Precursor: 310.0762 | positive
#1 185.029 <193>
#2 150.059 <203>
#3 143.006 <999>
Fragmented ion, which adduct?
[M+H]+
Neutral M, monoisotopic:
309.0680
Possible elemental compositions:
C11H16FNO6S (+2.2 ppm), C14H13ClFN3O2 (+2.9 ppm), C13H13FN3O3P (+3.5 ppm); 59 CHNOPSFCl formulas within 10 ppm
Give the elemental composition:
C14H13ClFN3O2
Index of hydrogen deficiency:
9
Give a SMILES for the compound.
N1(C(C)=O)CC(c2nc(Cc3cccc(Cl)c3F)no2)C1
Which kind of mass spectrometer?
Bruker timsTOF Pro 2
Energy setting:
40 eV
Collision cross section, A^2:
160.0
